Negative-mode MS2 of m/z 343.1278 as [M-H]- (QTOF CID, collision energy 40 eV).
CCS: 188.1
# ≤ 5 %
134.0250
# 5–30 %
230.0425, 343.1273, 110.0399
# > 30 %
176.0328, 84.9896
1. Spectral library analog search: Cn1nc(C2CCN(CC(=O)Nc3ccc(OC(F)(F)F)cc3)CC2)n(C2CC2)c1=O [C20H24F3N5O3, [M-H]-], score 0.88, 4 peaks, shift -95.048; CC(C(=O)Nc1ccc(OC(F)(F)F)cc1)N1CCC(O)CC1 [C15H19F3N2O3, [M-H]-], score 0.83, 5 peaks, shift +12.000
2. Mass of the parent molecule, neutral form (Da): 344.1348
3. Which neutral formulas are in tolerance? C16H19F3N2O3 (+0.9 ppm), C10H21FN4O8 (+2.1 ppm), C12H18F2N8S (+2.2 ppm), C13H20N4O7 (+5.5 ppm); 70 CHNOPSFCl formulas within 10 ppm
4. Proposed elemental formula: C16H19F3N2O3
5. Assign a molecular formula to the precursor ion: C16H18F3N2O3-
6. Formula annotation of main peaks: 176.0328 C7H5F3NO-, 134.0250 C7H4NO2-, 84.9896 CF3O-
7. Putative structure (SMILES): CC(C(=O)Nc1ccc(OC(F)(F)F)cc1)N1CC(O)C2(CC2)C1
